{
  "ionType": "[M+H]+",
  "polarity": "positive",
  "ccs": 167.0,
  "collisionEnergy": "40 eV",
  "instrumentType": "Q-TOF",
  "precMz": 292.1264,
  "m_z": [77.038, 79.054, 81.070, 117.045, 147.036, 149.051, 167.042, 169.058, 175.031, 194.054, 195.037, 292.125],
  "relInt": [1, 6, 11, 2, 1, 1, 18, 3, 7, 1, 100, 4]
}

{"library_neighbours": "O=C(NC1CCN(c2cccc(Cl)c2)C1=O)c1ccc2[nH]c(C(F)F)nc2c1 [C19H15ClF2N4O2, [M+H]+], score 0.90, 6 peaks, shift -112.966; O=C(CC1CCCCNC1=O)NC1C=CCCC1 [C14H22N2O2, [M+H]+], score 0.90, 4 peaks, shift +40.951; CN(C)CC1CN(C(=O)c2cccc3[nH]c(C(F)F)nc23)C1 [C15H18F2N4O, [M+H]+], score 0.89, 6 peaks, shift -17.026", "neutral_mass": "291.1183", "formula": "C15H15F2N3O", "groups": "amide; benzene ring; pyrrolidine; imidazole", "smiles": "O=C(c1ccc2[nH]c(C(F)F)nc2c1)N1CC2CCC2C1", "name": "5-[(1R,5S)-3-azabicyclo[3.2.0]heptane-3-carbonyl]-2-(difluoromethyl)-1H-1,3-benzodiazole"}
